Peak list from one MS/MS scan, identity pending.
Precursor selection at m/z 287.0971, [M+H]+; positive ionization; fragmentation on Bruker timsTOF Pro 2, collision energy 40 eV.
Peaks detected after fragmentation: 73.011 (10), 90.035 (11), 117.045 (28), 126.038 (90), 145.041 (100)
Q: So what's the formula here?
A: C14H14N4OS
Q: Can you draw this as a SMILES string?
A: Cc1cnc(C(C)NC(=O)c2cccc3cn[nH]c23)s1
